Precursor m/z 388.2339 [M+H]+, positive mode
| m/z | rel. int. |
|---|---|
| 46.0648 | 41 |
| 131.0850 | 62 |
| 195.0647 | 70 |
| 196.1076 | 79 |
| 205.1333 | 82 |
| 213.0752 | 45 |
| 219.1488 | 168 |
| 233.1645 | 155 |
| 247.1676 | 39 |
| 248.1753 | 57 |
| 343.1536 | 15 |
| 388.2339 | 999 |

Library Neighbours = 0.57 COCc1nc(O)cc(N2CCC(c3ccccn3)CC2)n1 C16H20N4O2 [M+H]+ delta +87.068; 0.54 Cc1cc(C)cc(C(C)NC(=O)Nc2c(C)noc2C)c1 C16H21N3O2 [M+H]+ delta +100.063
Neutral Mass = 387.2270
Formula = C20H29N5O3
Fragments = 248.1753 C14H22N3O+; 233.1645 C14H21N2O+; 219.1488 C13H19N2O+; 205.1333 C12H17N2O+; 196.1076 C9H14N3O2+; 131.0850 C10H11+; 46.0648 C2H8N+
Class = Organoheterocyclic compounds > Diazinanes > Piperazines
Groups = methoxy, tertiary amine, aniline nitrogen, benzene ring, piperazine, pyrimidine
Name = urapidil
Smiles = COc1ccccc1N1CCN(CCCNc2cc(=O)n(C)c(=O)n2C)CC1
Instrument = Orbitrap ID-X
Collision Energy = NCE 20%
